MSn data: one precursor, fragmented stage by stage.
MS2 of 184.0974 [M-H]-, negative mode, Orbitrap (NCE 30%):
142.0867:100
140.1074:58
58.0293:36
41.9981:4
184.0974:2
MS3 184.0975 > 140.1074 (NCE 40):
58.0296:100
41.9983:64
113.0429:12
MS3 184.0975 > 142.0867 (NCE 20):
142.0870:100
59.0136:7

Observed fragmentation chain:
C9H14NO3- -(CO2)-> C8H14NO-
C9H14NO3- -(C2H2O)-> C7H12NO2-
What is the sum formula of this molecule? C9H15NO3
What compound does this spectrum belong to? 1-Acetyl-2-piperidineacetic Acid
Structure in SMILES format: C1CCCC(CC(=O)O)N1C(C)=O
